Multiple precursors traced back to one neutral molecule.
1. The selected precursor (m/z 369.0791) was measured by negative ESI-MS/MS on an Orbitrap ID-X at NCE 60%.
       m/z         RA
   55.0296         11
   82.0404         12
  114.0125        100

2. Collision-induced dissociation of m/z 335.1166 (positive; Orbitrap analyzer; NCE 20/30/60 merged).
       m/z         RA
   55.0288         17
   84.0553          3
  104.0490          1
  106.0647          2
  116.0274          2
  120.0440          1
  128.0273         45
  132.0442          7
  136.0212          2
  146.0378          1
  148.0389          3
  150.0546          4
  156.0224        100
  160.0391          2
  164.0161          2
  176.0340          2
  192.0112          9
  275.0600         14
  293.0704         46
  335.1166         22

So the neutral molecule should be 334.1097 from 369.0791 as [M+Cl]-; 334.1093 from 335.1166 as [M+H]+.
FORMULA: C15H18N4O3S
FRAGMENTS: from the [M+H]+ precursor, 293.0704 C12H13N4O3S+, 275.0600 C12H11N4O2S+, 192.0112 C9H6NO2S+, 156.0224 C5H6N3OS+, 128.0273 C4H6N3S+
SMILES: CC(C)OC(=O)c1cccc(NC(=O)CSc2nncn2C)c1
NAME: isopropyl 3-({[(4-methyl-4H-1,2,4-triazol-3-yl)sulfanyl]acetyl}amino)benzoate
